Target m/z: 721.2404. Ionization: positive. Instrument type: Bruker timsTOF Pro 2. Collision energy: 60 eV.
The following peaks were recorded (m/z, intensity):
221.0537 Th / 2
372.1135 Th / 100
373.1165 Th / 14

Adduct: [2M+Na]+
Formula: C17H17F2N3O3
